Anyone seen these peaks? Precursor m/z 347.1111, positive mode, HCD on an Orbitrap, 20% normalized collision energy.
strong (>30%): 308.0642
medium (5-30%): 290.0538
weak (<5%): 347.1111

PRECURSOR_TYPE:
[M+H]+
Formula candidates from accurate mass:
C17H13F3N4O (-0.9 ppm), C12H23ClO9 (+2.2 ppm), C12H16F2N6O2S (+4.3 ppm); 47 CHNOPSFCl formulas within 5 ppm
Neutral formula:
C17H13F3N4O
Structure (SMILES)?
C=CCNC(=O)c1cnn2c(C(F)(F)F)cc(-c3ccccc3)nc12
